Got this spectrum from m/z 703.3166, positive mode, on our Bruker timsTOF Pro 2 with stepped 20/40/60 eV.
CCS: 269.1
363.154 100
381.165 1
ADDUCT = [2M+Na]+
FORMULA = C17H20N6O2
